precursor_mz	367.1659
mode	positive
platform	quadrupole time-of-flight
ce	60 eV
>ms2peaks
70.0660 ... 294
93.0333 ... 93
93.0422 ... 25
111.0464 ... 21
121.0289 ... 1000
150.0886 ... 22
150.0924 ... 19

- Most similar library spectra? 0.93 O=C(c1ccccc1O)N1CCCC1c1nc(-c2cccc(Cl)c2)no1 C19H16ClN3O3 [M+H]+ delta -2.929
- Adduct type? [M+H]+
- Formulas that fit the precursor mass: C21H22N2O4 (+1.8 ppm), C18H29ClF2OS (-2.6 ppm), C13H24ClF5N4 (-6.4 ppm); 80 CHNOPSFCl formulas within 10 ppm
- Which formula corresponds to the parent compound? C21H22N2O4
- SMILES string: COc1ccc2c(c1)CCN2C(=O)C1CCCN1C(=O)c1ccccc1O
